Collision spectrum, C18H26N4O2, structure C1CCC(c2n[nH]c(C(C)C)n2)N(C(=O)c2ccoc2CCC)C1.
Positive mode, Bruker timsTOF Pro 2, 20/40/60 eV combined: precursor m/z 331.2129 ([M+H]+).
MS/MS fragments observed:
79.055 6
81.070 6
91.055 9
109.029 11
109.065 5
137.060 100
221.140 13
331.214 70
